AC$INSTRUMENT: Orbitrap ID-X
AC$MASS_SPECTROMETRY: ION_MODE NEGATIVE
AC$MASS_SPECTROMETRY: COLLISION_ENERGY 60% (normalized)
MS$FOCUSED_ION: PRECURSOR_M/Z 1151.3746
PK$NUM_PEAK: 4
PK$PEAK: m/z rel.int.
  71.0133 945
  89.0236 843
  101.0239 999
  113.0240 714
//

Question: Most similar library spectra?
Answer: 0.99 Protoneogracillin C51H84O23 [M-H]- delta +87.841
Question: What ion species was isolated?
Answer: [M-H]-
Question: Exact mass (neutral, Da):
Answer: 1152.3803
Question: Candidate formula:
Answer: C42H72O36
Question: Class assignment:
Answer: Organooxygen compounds
Question: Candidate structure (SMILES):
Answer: OCC1OC(OC2(COC3(COC4(COC5(COC6(COC7(CO)OC(CO)C(O)C7O)OC(CO)C(O)C6O)OC(CO)C(O)C5O)OC(CO)C(O)C4O)OC(CO)C(O)C3O)OC(CO)C(O)C2O)C(O)C(O)C1O
Question: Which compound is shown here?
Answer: 1-Kestoheptaose
